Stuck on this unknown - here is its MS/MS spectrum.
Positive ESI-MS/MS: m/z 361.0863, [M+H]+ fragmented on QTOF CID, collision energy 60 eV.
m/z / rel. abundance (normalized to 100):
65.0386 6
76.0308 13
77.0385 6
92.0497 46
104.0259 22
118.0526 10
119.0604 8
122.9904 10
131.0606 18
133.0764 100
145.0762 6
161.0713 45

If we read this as [M+H]+, the neutral should be 361.0863 - 1.0073 = 360.0790 Da.
133 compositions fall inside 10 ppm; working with C17H16N2O5S (+2.9 ppm; RDBE 11).
Interpreting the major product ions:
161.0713 C9H9N2O+, loss of C8H8O4S
133.0764 C8H9N2+, loss of C9H8O5S
131.0606 C8H7N2+, loss of C9H10O5S
118.0526 C7H6N2+, loss of C10H11O5S
104.0259 C7H4O+, loss of C10H13N2O4S
92.0497 C6H6N+, loss of C11H11NO5S
76.0308 C6H4+, loss of C11H13N2O5S
Product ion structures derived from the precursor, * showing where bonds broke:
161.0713 *N1CC(=O)N(C)c2ccccc21
104.0259 *C(=O)c1cccc(*)c1
Which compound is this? methyl 3-[(4-methyl-3-oxo-1,2,3,4-tetrahydroquinoxalin-1-yl)sulfonyl]benzoate, C17H16N2O5S, SMILES COC(=O)c1cccc(S(=O)(=O)N2CC(=O)N(C)c3ccccc32)c1.
